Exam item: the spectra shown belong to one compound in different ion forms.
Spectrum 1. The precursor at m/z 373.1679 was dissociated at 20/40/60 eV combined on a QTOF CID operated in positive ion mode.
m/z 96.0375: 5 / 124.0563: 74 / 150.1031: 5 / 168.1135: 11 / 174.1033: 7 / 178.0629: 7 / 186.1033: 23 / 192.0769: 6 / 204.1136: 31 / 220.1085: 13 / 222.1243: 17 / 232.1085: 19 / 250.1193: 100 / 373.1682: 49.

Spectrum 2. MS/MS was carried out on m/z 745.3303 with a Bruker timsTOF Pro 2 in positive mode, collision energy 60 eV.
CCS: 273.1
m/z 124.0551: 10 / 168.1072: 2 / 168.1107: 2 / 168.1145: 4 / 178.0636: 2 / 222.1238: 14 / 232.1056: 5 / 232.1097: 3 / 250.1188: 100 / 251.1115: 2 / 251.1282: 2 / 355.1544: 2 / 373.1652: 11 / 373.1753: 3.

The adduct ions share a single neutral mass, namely 372.1606 from 373.1679 as [M+H]+, 372.1615 from 745.3303 as [2M+H]+.
What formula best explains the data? C19H21FN4O3
Fragment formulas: from the [2M+H]+ precursor, 250.1188 C12H16N3O3+; 222.1238 C11H16N3O2+; 124.0551 C7H7FN+
Tentative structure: O=C(Nc1cc(C2CCOCC2)[nH]n1)C1CC(=O)N(c2ccc(F)cc2)C1
